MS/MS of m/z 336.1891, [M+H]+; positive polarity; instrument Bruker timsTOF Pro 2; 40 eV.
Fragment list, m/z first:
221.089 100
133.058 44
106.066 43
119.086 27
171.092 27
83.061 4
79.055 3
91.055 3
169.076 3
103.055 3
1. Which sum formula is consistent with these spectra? C18H23F2N3O
2. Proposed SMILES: CC(C)(C)CC(=O)NC(Cc1nccn1C(F)F)c1ccccc1
